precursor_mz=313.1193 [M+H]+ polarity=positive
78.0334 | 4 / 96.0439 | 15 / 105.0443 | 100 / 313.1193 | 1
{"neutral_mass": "312.1123", "candidate_formulas": "C12H19F3N2O2S (+0.3 ppm), C14H17FN2O5 (-0.4 ppm), C18H12N6 (-1.0 ppm), C8H18FN6O4P (+2.9 ppm), C17H16N2O4 (+3.3 ppm); 23 CHNOPSFCl formulas within 5 ppm", "formula": "C18H12N6", "precursor_ion": "C18H13N6+", "fragments": "78.0334 C5H4N+", "smiles": "c1ccc(-c2nc(-c3ccccn3)nc(-c3ccccn3)n2)nc1", "instrument": "Orbitrap ID-X", "collision_energy": "NCE 60"}
